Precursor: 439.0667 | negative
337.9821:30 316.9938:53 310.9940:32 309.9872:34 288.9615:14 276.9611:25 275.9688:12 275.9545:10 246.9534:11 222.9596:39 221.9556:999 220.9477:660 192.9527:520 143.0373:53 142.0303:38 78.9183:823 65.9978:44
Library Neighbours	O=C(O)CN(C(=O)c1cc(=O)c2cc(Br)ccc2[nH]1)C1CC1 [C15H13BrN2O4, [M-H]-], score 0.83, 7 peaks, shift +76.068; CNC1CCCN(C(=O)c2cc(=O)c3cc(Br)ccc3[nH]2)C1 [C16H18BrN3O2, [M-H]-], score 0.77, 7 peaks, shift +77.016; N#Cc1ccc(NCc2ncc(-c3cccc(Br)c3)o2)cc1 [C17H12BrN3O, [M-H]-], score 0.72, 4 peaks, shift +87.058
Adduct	[M-H]-
Formula	C22H21BrN2O3
Diagnostic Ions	78.9183 = bromide
Rdbe	13
Groups	amide; benzene ring; pyridine; aryl bromide
Smiles	O=C(c1cc(=O)c2cc(Br)ccc2[nH]1)N(Cc1ccccc1)CC1CCCO1
Instrument	Bruker timsTOF Pro 2
Collision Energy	60 eV
Ccs	200.4
